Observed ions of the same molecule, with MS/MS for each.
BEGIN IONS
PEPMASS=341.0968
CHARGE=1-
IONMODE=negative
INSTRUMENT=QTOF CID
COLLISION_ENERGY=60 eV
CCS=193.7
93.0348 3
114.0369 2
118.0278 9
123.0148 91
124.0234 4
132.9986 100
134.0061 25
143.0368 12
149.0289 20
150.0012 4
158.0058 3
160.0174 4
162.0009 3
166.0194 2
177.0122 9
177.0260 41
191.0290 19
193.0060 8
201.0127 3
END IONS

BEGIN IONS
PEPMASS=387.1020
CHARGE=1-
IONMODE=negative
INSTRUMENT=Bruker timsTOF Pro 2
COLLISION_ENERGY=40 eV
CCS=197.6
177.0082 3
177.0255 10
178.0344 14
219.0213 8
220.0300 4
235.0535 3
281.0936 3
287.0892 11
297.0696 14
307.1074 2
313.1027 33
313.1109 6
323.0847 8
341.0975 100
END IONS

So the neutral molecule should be 342.1041 from 341.0968 as [M-H]-; 342.1038 from 387.1020 as [M+HCOO]-.
- From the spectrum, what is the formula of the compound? C18H18N2O3S
- Can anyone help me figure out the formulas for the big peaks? from the [M+HCOO]- precursor, 341.0975 C18H17N2O3S-; 313.1027 C17H17N2O2S-; 297.0696 C16H13N2O2S-; 178.0344 C9H8NOS-; 177.0255 C9H7NOS-
- SMILES: COc1ccc(CNC(=O)c2ccc3c(c2)NC(=O)C(C)S3)cc1
